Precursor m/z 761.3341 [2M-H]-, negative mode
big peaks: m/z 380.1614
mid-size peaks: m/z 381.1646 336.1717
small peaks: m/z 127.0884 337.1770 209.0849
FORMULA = C21H23N3O4
FRAGMENTS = 380.1614 C21H22N3O4-, 336.1717 C20H22N3O2-, 127.0884 C6H11N2O-
SMILES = NC(=O)C1CCCN(Cc2ccc(NC(=O)c3ccc(C(=O)O)cc3)cc2)C1
INSTRUMENT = Bruker timsTOF Pro 2
COLLISION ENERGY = stepped 20/40/60 eV
CCS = 218.4
